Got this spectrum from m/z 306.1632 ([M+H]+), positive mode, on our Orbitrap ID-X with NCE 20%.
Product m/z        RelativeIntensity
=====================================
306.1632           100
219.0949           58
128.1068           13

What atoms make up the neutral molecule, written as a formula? C16H23N3OS. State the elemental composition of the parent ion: C16H24N3OS+. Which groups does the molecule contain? tertiary amine; benzene ring; morpholine; thiazole. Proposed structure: Cc1ccc2sc(NCCCN3CCOCC3)nc2c1C.
